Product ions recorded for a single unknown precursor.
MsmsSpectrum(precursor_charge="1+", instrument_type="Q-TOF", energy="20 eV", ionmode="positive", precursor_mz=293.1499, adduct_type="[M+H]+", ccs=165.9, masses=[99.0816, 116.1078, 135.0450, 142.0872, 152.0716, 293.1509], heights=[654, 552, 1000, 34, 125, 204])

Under [M+H]+, neutral M equals 293.1499 - 1.0073 = 292.1426 Da.
23 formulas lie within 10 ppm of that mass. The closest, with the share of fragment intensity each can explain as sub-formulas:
C15H20N2O4 +1.1 ppm, 72%
C8H20N8O2S -1.3 ppm, 30%
C9H21N6O3P +4.6 ppm, 30%
Scoring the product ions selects C15H20N2O4 (mass error +1.1 ppm, RDBE 7).
Diagnostic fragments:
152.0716 C8H10NO2+, loss of C7H11NO2
142.0872 C7H12NO2+, loss of C8H9NO2
135.0450 C8H7O2+, loss of C7H14N2O2
116.1078 C6H14NO+, loss of C9H7NO3
99.0816 C6H11O+, loss of C9H10N2O3
Structural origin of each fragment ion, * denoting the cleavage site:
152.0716 *NCc1cccc2c1OCO2
142.0872 *C(=O)NCC1CCOCC1
135.0450 *Cc1cccc2c1OCO2
116.1078 *NCC1CCOCC1
Best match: O=C(NCc1cccc2c1OCO2)NCC1CCOCC1 [C15H20N2O4]
